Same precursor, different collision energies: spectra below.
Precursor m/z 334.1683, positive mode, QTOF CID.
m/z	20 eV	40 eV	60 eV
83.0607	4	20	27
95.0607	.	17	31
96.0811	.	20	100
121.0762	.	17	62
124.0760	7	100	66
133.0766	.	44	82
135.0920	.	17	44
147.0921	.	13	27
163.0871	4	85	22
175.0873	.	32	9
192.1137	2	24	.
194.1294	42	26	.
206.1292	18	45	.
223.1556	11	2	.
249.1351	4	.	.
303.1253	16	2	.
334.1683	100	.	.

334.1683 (C16H21FN5O2+) rules the low-energy spectrum, and 96.0811 (C6H10N+) rules the high-energy one.
ADDUCT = [M+H]+
FORMULA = C16H20FN5O2
SMILES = CN1C(=O)CCC(CNC(=O)c2cc(F)c[nH]2)C1c1nccn1C
